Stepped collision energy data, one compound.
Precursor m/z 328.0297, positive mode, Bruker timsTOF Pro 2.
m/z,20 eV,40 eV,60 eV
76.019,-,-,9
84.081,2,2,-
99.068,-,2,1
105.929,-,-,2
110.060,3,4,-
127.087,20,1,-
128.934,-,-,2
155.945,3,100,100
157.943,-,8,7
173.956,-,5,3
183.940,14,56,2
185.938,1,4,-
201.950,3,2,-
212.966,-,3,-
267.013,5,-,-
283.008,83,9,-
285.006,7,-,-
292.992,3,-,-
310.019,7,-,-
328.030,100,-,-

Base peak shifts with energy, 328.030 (C12H15BrN3O3+) first, then 155.945 (C5H3BrN+) at the top of the ramp.
What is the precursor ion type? [M+H]+
Anyone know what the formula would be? C12H14BrN3O3
Best-matching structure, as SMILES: NC(=O)C1(O)CCCN(C(=O)c2ncccc2Br)C1
